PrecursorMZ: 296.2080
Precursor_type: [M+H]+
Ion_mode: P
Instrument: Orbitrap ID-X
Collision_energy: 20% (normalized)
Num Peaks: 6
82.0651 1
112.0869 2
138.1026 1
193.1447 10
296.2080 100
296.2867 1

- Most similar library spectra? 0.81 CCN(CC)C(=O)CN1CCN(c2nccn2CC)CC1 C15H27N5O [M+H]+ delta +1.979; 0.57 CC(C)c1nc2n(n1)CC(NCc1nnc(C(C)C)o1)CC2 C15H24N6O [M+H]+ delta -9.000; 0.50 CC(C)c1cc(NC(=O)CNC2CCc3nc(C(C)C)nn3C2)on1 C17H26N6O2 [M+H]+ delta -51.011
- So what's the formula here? C14H25N5O2
- Which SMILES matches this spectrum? CCn1ccnc1N1CCN(CC(=O)NCCOC)CC1
